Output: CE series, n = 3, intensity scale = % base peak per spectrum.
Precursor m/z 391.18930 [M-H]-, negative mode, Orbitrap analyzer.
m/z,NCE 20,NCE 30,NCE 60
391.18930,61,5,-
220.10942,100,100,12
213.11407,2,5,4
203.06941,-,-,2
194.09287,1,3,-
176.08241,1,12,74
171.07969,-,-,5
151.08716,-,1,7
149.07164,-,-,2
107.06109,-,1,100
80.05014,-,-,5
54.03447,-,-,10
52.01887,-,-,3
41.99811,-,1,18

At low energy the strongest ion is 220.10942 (C11H14N3O2-), but at high energy 107.06109 (C6H7N2-) outgrows it.
Fragments: 220.10942 C11H14N3O2-; 176.08241 C9H10N3O-; 107.06109 C6H7N2-; 41.99811 CNO-
Formula: C21H24N6O2
Smiles: CC1Cc2c(C(=O)N3CCn4c(Cc5ccccc5)nnc4C3)n[nH]c2C(C)O1
